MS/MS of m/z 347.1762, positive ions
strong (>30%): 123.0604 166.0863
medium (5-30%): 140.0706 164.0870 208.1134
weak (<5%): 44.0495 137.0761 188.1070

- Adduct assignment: [M+H]+
- Which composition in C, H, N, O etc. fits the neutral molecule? C19H23FN2O3
- For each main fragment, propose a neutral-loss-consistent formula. 208.1134 C12H15FNO+, 166.0863 C9H12NO2+, 164.0870 C10H11FN+, 140.0706 C7H10NO2+, 137.0761 C9H10F+, 123.0604 C8H8F+, 44.0495 C2H6N+
- Best-matching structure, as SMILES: c1(CCC(=O)NCCn2c(C)cc(OC)cc2=O)ccc(F)c(C)c1
- Instrument: Orbitrap ID-X
- Energy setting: NCE 60%
